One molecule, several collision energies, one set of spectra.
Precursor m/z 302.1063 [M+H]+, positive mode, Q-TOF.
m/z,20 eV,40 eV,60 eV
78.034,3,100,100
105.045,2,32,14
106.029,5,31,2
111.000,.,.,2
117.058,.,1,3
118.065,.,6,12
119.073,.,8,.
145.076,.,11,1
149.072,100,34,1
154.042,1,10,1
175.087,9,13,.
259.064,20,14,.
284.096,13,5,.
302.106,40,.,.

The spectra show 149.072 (C8H9N2O+) as the strongest signal at low energy, with 78.034 (C5H4N+) taking its place at high energy.
FRAGMENTS: 284.096 C16H15ClN3+, 259.064 C14H12ClN2O+, 175.087 C10H11N2O+, 149.072 C8H9N2O+, 145.076 C9H9N2+, 118.065 C8H8N+, 106.029 C6H4NO+, 105.045 C6H5N2+
FORMULA: C16H16ClN3O
SMILES: c1cccnc1C(=O)N1CCN(c2cccc(Cl)c2)CC1
